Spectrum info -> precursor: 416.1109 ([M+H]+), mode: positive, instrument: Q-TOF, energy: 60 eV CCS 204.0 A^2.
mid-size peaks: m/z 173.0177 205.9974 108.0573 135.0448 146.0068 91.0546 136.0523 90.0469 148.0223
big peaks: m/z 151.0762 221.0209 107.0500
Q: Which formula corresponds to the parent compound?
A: C20H21N3O3S2
Q: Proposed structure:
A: COc1ccc(CNC(=O)CSc2ncnc3sc4c(c23)CCC4)cc1OC
